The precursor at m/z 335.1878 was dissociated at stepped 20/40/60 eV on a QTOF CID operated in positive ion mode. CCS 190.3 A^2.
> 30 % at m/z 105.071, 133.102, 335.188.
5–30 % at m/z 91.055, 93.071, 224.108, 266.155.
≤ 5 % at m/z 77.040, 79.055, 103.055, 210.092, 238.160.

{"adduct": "[M+H]+", "formula": "C20H22N4O", "smiles": "c1cc(C)ccc1C(C)(C)C(=O)Nc1cccc(Cn2cncn2)c1"}
